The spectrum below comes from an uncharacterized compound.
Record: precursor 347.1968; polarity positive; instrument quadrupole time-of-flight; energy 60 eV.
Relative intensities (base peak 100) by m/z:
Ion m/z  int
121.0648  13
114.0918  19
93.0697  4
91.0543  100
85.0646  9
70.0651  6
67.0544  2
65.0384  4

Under [M+H]+, neutral M equals 347.1968 - 1.0073 = 346.1895 Da.
Mass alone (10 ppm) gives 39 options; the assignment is C19H26N2O4, error +0.8 ppm, RDBE 8.
Major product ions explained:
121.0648 C8H9O+, loss of C11H18N2O3
114.0918 C6H12NO+, loss of C13H15NO3
93.0697 C7H9+, loss of C12H18N2O4
91.0543 C7H7+, loss of C12H20N2O4; benzyl/tropylium
85.0646 C5H9O+, loss of C14H18N2O3
70.0651 C4H8N+, loss of C15H19NO4
65.0384 C5H5+, loss of C14H22N2O4
Assigned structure COc1ccccc1CN(C(=O)CN1CCCCC(O)C1=O)C1CC1; molecular formula C19H26N2O4.
